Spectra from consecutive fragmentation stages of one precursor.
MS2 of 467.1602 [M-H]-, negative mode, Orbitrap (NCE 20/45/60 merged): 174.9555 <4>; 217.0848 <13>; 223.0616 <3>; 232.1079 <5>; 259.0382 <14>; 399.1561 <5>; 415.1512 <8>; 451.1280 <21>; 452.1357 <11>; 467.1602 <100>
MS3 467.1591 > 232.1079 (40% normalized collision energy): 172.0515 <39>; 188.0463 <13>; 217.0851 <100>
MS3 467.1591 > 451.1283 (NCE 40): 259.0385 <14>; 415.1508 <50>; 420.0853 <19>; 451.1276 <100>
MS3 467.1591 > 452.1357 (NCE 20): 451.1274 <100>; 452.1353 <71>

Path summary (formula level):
C23H24ClN6O3- -(CH4)-> C22H20ClN6O3-
C23H24ClN6O3- -(CH3)-> C22H21ClN6O3-
Neutral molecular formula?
C23H25ClN6O3
Identify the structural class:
Organoheterocyclic compounds > Oxazinanes > Morpholines
Which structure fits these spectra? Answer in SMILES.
CNC(=O)c1ccccc1Nc1nc(Nc2ccc(N3CCOCC3)cc2OC)ncc1Cl
